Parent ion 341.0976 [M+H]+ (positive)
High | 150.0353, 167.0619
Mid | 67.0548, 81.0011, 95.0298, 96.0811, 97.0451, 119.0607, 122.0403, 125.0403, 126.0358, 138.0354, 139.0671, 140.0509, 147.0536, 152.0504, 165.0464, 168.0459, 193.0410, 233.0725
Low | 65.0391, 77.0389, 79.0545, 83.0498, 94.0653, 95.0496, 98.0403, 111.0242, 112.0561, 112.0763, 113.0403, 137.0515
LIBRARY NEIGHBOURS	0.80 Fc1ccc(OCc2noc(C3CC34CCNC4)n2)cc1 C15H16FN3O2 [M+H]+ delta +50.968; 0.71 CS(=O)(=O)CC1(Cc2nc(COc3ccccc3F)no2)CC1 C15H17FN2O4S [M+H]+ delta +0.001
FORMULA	C15H17FN2O4S
SMILES	CS(=O)(=O)CC1(Cc2nc(COc3cccc(F)c3)no2)CC1
NAME	3-[(3-fluorophenoxy)methyl]-5-{[1-(methanesulfonylmethyl)cyclopropyl]methyl}-1,2,4-oxadiazole
INSTRUMENT	Bruker timsTOF Pro 2
COLLISION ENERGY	40 eV
CCS	171.7
